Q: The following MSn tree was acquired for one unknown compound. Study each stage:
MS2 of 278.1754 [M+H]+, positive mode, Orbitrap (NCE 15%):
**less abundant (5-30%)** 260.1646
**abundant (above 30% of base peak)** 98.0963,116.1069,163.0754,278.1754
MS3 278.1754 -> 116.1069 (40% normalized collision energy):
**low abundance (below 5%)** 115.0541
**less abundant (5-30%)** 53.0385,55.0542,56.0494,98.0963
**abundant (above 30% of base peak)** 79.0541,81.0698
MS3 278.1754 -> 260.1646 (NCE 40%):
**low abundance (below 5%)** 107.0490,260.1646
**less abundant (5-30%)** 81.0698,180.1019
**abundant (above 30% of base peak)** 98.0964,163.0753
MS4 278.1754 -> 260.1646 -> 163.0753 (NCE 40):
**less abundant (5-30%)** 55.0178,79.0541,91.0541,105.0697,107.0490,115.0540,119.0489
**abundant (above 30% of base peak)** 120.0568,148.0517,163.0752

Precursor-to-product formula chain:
C16H24NO3+ -(C10H10O2)-> C6H14NO+
C16H24NO3+ -(H2O)-> C16H22NO2+ -(C6H11N)-> C10H11O2+
Elemental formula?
C16H23NO3
Structure, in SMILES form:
CC(C)c1ccc(C(=O)NC2CCCCC2O)c(O)c1
